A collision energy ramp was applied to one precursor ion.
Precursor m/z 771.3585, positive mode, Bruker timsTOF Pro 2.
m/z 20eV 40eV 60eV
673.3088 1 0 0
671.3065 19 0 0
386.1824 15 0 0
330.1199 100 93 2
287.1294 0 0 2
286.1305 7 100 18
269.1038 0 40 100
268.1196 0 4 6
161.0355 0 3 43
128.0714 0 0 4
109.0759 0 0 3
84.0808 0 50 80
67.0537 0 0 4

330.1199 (C15H16N5O4+) is most intense at low collision energy but is overtaken by 269.1038 (C14H13N4O2+) at high collision energy.
Question: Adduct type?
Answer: [2M+H]+
Question: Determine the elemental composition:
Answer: C19H23N5O4
Question: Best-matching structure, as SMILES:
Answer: CC(C)(C)OC(=O)NC1(c2noc(-c3cccc4[nH]c(=O)[nH]c34)n2)CCCC1
